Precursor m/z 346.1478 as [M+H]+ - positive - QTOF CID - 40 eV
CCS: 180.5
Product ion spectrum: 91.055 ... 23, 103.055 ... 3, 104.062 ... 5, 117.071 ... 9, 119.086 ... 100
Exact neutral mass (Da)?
345.1399
Elemental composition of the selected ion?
C19H24NO3S+
Which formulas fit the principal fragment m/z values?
119.086 C9H11+, 117.071 C9H9+, 91.055 C7H7+
What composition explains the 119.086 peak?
C9H11+
What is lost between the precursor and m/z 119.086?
C10H13NO3S
Telltale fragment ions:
91.055 = benzyl/tropylium
What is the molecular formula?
C19H23NO3S
Unsaturation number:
9
Groups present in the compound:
amide, benzene ring
Connectivity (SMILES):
CCc1ccc(CNC(=O)Cc2cccc(S(=O)(=O)CC)c2)cc1
